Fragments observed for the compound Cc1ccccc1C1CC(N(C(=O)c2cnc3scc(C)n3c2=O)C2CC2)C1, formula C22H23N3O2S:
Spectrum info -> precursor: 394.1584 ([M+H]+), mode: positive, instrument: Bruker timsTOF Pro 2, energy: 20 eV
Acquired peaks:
strong (>30%): 193.007 [C8H5N2O2S+]
medium (5-30%): 145.102 [C11H13+] 250.065 394.160 [C22H24N3O2S+]
CCS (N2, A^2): 199.0
